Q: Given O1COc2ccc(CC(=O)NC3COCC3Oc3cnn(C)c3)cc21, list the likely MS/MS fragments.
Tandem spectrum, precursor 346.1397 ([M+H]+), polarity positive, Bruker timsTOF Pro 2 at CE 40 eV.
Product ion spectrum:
minor (up to 5%)	77.039 [C6H5+]	86.061 [C4H8NO+]	114.056 [C5H8NO2+]	125.072 [C6H9N2O+]	137.072 [C7H9N2O+]	139.087 [C7H11N2O+]	149.072 [C8H9N2O+]	155.082 [C7H11N2O2+]	157.098 [C7H13N2O2+]	232.097 [C13H14NO3+]
moderate (5 to 30%)	99.056 [C4H7N2O+]	111.056 [C5H7N2O+]	167.082 [C8H11N2O2+]	184.109 [C8H14N3O2+]
major (over 30%)	135.045 [C8H7O2+]
CCS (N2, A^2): 172.2
